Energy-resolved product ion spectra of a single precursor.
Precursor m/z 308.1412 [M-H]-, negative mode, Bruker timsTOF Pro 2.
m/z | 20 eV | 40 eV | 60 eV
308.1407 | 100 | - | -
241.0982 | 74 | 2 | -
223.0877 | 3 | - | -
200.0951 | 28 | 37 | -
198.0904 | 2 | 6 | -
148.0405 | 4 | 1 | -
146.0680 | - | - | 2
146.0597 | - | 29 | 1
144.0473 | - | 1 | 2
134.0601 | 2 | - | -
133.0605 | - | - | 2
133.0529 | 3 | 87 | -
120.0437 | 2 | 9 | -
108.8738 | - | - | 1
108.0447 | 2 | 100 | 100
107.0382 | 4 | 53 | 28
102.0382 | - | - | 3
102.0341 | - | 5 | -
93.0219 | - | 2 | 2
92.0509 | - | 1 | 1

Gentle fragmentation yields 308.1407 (C18H18N3O2-) as the main ion, while stronger fragmentation makes 108.0447 (C6H6NO-) the main ion.
Which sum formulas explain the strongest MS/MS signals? 241.0982 C14H13N2O2-, 200.0951 C12H12N2O-, 146.0597 C9H8NO-, 133.0529 C8H7NO-, 108.0447 C6H6NO-, 107.0382 C6H5NO-. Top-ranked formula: C18H19N3O2. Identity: N-(2-cyano-2-methylethyl)-3-{[(6-methylpyridin-3-yl)oxy]methyl}benzamide. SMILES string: Cc1ccc(OCc2cccc(C(=O)NCC(C)C#N)c2)cn1.
